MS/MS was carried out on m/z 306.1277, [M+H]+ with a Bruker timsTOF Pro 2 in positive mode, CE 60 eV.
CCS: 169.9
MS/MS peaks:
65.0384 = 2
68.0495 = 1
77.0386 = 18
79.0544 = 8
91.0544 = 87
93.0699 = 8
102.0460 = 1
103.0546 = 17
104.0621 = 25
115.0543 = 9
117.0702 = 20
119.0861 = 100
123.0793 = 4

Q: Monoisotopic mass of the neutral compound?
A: 305.1198
Q: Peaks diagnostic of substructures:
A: 91.0544 = benzyl/tropylium, 77.0386 = phenyl
Q: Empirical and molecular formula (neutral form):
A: C15H19N3O2S
Q: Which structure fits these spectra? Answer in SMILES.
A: Cc1ccc(CS(=O)(=O)Cc2nc(C3CC3)n[nH]2)cc1C
